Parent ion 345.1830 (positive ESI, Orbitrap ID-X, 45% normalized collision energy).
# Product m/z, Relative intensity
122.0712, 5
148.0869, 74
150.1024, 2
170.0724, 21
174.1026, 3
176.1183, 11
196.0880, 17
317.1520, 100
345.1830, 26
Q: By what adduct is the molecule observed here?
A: [M+H]+
Q: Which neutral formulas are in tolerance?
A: C17H21FN6O (-1.1 ppm), C17H29O5P (+1.3 ppm), C19H24F4O (-1.8 ppm), C19H25ClN4 (-3.1 ppm); 27 CHNOPSFCl formulas within 5 ppm
Q: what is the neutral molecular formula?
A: C17H21FN6O
Q: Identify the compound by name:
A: 2-[4-(6-cyclobutylpyrimidin-4-yl)piperazin-1-yl]-5-fluoro-6-methyl-3,4-dihydropyrimidin-4-one
Q: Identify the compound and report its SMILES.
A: Cc1nc(N2CCN(c3cc(C4CCC4)ncn3)CC2)[nH]c(=O)c1F
